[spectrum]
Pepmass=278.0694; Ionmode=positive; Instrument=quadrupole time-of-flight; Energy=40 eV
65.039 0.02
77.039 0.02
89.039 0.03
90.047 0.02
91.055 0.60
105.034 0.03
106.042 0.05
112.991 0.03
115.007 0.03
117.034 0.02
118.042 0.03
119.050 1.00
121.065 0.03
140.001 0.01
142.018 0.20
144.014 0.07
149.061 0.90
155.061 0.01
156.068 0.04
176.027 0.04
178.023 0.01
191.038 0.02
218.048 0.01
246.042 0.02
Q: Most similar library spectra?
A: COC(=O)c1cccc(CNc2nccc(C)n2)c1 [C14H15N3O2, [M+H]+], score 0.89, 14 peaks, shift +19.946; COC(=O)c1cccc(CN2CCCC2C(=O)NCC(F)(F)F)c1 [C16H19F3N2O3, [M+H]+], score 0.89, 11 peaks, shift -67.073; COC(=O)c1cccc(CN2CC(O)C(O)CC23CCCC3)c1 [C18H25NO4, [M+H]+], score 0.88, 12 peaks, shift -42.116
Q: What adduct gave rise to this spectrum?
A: [M+H]+
Q: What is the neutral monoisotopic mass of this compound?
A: 277.0618
Q: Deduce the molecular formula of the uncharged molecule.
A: C13H12ClN3O2
Q: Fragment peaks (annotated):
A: 149.061 C9H9O2+, 142.018 C5H5ClN3+, 121.065 C8H9O+, 119.050 C8H7O+, 115.007 C4H4ClN2+, 91.055 C7H7+, 89.039 C7H5+
Q: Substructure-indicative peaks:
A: 105.034 = benzoyl; 91.055 = benzyl/tropylium
Q: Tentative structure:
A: COC(=O)c1cccc(CNc2ncc(Cl)cn2)c1
Q: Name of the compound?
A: methyl 3-{[(5-chloropyrimidin-2-yl)amino]methyl}benzoate
